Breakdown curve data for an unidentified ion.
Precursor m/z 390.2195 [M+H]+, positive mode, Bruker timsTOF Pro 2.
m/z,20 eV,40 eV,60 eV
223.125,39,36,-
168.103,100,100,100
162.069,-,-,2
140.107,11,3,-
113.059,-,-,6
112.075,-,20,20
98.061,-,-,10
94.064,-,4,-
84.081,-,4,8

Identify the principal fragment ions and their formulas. 223.125 C12H16FN2O+, 140.107 C8H14NO+, 112.075 C6H10NO+. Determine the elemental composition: C21H28FN3O3. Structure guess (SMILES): CCC(=O)N1CCCCC1C(=O)N1CCC(C(=O)Nc2ccc(F)cc2)CC1.
